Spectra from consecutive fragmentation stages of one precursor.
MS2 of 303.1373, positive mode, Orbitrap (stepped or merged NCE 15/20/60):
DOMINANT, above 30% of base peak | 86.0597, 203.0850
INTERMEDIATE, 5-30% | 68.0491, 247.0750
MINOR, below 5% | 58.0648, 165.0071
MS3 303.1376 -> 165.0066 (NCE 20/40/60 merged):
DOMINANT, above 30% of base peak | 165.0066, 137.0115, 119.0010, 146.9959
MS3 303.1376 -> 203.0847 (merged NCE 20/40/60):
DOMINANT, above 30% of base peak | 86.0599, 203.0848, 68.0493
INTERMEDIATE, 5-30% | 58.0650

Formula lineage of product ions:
C13H23N2O4S+ -(C6H20NS)-> C7H3NO4+
C13H23N2O4S+ -(C5H8O2)-> C8H15N2O2S+
{"adduct": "[M+H]+", "formula": "C13H22N2O4S", "smiles": "C1(C(=O)N2CCSC2)CC(O)CN1C(=O)OC(C)(C)C"}
